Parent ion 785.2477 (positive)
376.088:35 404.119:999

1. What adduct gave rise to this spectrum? [2M+Na]+
2. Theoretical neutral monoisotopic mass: 381.1289
3. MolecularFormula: C21H17F2N3O2
4. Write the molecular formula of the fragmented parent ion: C42H34F4N6NaO4+
5. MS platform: Bruker timsTOF Pro 2
6. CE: 60 eV
7. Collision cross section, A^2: 284.5
